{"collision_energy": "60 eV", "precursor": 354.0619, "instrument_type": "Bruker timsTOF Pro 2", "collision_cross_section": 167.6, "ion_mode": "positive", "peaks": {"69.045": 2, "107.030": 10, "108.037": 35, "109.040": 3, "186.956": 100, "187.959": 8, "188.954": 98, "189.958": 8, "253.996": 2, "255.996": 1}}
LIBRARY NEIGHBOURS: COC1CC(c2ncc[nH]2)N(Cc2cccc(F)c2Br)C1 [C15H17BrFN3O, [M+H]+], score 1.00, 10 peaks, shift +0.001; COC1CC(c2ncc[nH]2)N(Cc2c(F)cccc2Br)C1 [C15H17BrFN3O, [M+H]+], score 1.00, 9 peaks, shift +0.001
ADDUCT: [M+H]+
NEUTRAL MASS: 353.0539
FORMULA: C15H17BrFN3O
FRAGMENTS: 186.956 C7H5BrF+, 108.037 C7H5F+, 107.030 C7H4F+
SMILES: COC1CC(c2ncc[nH]2)N(Cc2cccc(Br)c2F)C1
